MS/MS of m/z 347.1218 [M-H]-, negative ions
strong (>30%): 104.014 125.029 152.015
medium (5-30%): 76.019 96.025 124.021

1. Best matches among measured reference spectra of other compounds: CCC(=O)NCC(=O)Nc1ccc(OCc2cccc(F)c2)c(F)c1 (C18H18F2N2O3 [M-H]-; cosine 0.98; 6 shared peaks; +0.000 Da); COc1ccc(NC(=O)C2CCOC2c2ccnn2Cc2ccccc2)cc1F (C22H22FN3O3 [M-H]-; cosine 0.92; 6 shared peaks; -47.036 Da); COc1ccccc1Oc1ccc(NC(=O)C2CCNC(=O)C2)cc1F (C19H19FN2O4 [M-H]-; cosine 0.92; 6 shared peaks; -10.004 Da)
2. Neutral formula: C18H18F2N2O3
3. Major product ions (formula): 152.015 C7H3FNO2-, 125.029 C6H4FNO-, 124.021 C6H3FNO-, 104.014 C6H2NO-, 96.025 C5H3FN-
4. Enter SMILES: CC(=O)NC(C)C(=O)Nc1ccc(OCc2cccc(F)c2)c(F)c1
5. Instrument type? Bruker timsTOF Pro 2
6. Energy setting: 60 eV
7. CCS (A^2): 190.5
